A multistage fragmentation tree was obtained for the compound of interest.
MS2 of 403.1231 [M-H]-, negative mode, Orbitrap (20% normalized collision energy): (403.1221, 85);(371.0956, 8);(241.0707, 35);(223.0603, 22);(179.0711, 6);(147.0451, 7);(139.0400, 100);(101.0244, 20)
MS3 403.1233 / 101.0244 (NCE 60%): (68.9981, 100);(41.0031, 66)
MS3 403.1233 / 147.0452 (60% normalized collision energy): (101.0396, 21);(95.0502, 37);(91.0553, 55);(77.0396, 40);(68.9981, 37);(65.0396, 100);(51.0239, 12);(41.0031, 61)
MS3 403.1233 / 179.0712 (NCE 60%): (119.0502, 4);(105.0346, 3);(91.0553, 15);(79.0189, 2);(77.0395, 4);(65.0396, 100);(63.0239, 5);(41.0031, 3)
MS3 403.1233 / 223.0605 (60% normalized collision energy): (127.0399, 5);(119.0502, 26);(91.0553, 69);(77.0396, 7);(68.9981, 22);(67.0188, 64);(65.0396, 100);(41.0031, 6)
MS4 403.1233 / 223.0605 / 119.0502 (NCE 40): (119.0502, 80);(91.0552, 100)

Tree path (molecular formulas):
C17H23O11-, minus C13H18O8 gives C4H5O3-
C17H23O11-, minus C8H16O9 gives C9H7O2-
C17H23O11-, minus C7H12O8 gives C10H11O3-
C17H23O11-, minus C6H12O6 gives C11H11O5-, minus C3H4O4 gives C8H7O-
Elemental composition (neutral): C17H24O11. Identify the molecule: 11-Methylforsythide. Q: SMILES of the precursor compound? OC1C(O)C(CO)OC(OC2OC=C(C(=O)OC)C3CCC(C(=O)O)C23)C1O. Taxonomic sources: Forsythia europaea.
